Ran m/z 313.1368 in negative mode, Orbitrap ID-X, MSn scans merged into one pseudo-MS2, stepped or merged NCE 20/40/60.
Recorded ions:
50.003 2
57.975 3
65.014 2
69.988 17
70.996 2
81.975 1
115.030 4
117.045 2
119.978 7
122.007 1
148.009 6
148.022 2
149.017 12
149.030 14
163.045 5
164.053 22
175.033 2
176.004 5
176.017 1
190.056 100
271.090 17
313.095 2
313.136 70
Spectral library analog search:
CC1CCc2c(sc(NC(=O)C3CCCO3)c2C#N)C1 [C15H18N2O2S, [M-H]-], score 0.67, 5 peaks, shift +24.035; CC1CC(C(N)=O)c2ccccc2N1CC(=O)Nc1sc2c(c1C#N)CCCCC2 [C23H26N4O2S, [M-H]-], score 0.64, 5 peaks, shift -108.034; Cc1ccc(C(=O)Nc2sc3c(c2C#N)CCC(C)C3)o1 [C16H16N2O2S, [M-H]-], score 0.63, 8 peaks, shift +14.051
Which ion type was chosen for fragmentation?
[M-H]-
Formula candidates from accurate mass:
C12H25Cl2FN4 (+0.1 ppm), C18H22N2OS (-3.8 ppm), C10H24ClFN6S (-4.8 ppm); 21 CHNOPSFCl formulas within 5 ppm
Provide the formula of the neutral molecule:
C18H22N2OS
Major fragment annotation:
271.090 C15H15N2OS-; 190.056 C10H10N2S-; 176.004 C8H4N2OS-; 164.053 C9H10NS-; 149.030 C8H7NS-; 149.017 C7H5N2S-; 148.009 C7H4N2S-; 119.978 C5N2S-
Inferred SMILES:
CC1CCc2c(sc(NC(=O)C3CC4CCC3C4)c2C#N)C1
